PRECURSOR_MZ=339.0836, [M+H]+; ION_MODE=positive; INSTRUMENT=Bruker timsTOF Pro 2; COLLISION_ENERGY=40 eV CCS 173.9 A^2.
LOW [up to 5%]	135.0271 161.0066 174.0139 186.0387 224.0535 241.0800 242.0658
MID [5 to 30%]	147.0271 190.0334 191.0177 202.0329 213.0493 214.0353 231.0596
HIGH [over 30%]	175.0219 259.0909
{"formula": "C15H18N2O3S2", "rdbe": "8", "smiles": "CS(=O)(=O)Cc1c(C(=O)N2CCC(N)C2)sc2ccccc12"}
